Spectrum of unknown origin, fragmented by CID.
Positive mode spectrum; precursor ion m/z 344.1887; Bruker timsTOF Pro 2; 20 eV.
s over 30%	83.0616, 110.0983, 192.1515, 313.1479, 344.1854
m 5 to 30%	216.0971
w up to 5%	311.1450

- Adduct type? [M+H]+
- Precursor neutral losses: CH5N (methylamine) to 313.1479
- Anyone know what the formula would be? C18H22FN5O
- Determine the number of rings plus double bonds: 10
- Compound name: 5-fluoro-N-{[(2R,3S)-1-methyl-2-(1-methyl-1H-imidazol-5-yl)piperidin-3-yl]methyl}-1,3-benzoxazol-2-amine
- SMILES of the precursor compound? c1(NCC2CCCN(C)C2c2cncn2C)nc2cc(F)ccc2o1
